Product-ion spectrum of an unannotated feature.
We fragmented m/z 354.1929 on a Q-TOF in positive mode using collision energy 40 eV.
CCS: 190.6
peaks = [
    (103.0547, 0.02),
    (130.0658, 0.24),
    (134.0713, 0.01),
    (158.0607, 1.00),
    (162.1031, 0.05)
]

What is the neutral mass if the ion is [M+H]+? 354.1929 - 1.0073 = 353.1856 Da.
My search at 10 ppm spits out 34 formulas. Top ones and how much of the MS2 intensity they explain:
C19H23N5O2 +1.3 ppm, 100%
C14H24ClN9 +3.7 ppm, 100%
C17H22F3N5 +8.2 ppm, 100%
C19H23N5O2 and C14H24ClN9 explain the fragments about equally well. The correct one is C19H23N5O2 (+1.3 ppm, RDBE 11).
Peak-by-peak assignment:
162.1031 C9H12N3+, loss of C10H12N2O2
158.0607 C10H8NO+, loss of C9H16N4O
130.0658 C9H8N+, loss of C10H16N4O2
Verdict: Cc1nnc(C2CC(O)C(CNC(=O)c3ccc4ccn(C)c4c3)C2)[nH]1 (formula C19H23N5O2).
